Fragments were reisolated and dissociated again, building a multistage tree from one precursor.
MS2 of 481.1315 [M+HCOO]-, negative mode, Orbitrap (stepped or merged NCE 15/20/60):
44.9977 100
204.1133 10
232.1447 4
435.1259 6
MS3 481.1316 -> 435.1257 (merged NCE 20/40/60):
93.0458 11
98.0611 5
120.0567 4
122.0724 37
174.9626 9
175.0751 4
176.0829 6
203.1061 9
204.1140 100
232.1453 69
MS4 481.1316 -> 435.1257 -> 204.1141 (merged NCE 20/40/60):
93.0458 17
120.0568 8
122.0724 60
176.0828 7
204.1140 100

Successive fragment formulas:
C21H26ClN4O5S- -(CH2O2)-> C20H24ClN4O3S- -(C9H10ClNO2S)-> C11H14N3O-
Q: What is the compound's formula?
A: C20H25ClN4O3S
Q: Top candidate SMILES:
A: CCn1c(CNC(=O)C2CCC2)nc2c1CN(S(=O)(=O)c1ccc(Cl)cc1)CC2
